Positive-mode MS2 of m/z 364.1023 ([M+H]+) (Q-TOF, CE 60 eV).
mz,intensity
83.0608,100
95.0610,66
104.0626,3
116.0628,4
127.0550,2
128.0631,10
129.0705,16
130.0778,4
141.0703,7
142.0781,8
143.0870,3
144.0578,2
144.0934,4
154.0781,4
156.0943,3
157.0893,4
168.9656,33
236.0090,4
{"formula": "C17H22BrN3O", "groups": "secondary amine, benzene ring, imidazole, aryl bromide", "smiles": "Cn1cncc1CNCC1(c2cccc(Br)c2)CCOCC1"}
